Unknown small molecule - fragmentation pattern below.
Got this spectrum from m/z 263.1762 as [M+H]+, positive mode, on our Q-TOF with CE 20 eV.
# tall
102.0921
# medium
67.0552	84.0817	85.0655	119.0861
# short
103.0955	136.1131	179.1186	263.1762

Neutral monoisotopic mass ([M+H]+): 263.1762 - 1.0073 = 262.1689 Da
Accurate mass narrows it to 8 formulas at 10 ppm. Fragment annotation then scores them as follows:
C12H23FN2O3 -1.3 ppm, 90%
C15H22N2O2 +3.0 ppm, 98%
C8H19FN8O +8.9 ppm, 98%
Result: C15H22N2O2 (+3.0 ppm, RDBE 6). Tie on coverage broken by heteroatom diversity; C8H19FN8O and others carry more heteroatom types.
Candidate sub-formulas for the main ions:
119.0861 C9H11+, loss of C6H12N2O2
102.0921 C5H12NO+, loss of C10H11NO
85.0655 C5H9O+, loss of C10H14N2O
84.0817 C5H10N+, loss of C10H13NO2
67.0552 C5H7+, loss of C10H16N2O2
Matched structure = 3-[1-(hydroxymethyl)cyclobutyl]-1-[2-(2-methylphenyl)ethyl]urea, C15H22N2O2, c1(C)ccccc1CCNC(=O)NC1(CO)CCC1
